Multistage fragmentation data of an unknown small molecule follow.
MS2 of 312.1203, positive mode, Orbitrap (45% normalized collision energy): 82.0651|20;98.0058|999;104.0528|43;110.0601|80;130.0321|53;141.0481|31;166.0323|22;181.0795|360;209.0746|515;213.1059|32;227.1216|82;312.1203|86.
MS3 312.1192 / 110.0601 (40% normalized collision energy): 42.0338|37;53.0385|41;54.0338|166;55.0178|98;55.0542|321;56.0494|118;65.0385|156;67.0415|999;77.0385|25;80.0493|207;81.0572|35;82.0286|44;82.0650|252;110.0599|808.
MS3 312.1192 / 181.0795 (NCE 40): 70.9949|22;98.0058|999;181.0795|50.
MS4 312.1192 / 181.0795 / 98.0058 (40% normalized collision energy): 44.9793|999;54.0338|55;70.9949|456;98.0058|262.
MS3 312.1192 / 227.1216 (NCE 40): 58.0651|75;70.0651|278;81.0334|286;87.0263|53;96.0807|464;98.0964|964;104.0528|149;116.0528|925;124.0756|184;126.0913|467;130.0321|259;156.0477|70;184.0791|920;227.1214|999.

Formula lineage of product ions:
C14H22N3OS2+, minus C8H14N2S2 gives C6H8NO+
C14H22N3OS2+, minus C5H9NOS gives C9H13N2S+, minus C5H9N gives C4H4NS+
C14H22N3OS2+, minus C3H3NS gives C11H19N2OS+
Q: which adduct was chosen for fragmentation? [M+H]+. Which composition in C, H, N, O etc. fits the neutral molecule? C14H21N3OS2. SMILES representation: O=C(C1CCCN(Cc2cncs2)C1)N1CCSCC1. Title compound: 4-{1-[(1,3-thiazol-5-yl)methyl]piperidine-3-carbonyl}thiomorpholine.
